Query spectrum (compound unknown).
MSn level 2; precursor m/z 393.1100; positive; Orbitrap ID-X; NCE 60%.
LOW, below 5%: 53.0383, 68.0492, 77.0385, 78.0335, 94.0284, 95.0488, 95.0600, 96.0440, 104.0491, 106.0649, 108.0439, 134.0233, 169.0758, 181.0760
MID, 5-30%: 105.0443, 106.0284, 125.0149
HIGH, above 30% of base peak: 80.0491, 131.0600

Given [M+H]+, one obtains M = 393.1100 - 1.0073 = 392.1027 Da.
Filtering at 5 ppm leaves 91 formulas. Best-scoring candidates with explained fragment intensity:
C16H17ClF4N4O +0.1 ppm, 100%
C19H13FN6O3 -1.5 ppm, 100%
C14H13F5N6O2 +1.8 ppm, 100%
C18H17FN2O7 +1.9 ppm, 100%
C21H17ClN4O2 -3.3 ppm, 100%
On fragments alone C21H17ClN4O2 and C19H13FN6O3 are a draw. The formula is C21H17ClN4O2 (-3.3 ppm, RDBE 15).
Taking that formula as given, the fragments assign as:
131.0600 C8H7N2+, loss of C13H11ClN2O2
125.0149 C7H6Cl+, loss of C14H12N4O2; chlorobenzyl
106.0284 C6H4NO+, loss of C15H14ClN3O
105.0443 C6H5N2+, loss of C15H13ClN2O2
80.0491 C5H6N+, loss of C16H12ClN3O2
For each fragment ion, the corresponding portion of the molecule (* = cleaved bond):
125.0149 *Cc1cccc(Cl)c1
106.0284 *Cn1cccc1C(*)=O
80.0491 *Cn1cccc1*
Everything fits O=C(NCc1cccc(Cl)c1)c1cccn1Cc1nc(-c2ccccc2)no1, a C21H17ClN4O2 molecule.
